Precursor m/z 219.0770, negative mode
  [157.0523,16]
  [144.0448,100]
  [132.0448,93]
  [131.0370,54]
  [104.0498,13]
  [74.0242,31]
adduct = [M-H]-
formula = C11H12N2O3
diagnostic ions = 74.0242 = glycinate
np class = Amino acids and Peptides; Small peptides; Aminoacids
smiles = NC(Cc1c[nH]c2ccc(O)cc12)C(=O)O
name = 5-hydroxy-L-tryptophan
reported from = Homo sapiens
instrument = Orbitrap ID-X
collision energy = NCE 60
